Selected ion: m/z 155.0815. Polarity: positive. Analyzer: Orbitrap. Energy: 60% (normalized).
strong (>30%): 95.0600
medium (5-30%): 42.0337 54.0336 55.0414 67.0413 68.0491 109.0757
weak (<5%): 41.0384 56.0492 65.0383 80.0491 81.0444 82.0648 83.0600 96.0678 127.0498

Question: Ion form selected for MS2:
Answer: [M+H]+
Question: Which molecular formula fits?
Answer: C7H10N2O2
Question: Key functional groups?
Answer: carboxylic acid; pyrazole
Question: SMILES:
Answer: Cn1ccc(CCC(=O)O)n1
